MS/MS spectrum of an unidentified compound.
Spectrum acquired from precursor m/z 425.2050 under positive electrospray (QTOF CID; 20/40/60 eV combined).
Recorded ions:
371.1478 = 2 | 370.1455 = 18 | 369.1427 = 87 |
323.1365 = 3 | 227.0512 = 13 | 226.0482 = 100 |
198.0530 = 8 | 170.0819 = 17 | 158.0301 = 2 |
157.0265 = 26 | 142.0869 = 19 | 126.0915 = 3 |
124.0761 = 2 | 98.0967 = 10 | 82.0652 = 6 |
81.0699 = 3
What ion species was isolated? [M+H]+
Proposed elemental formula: C22H27F3N2O3
What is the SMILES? Cn1c(C(=O)N2CCC(C)(C(=O)OC(C)(C)C)CC2)cc2cc(C(F)(F)F)ccc21
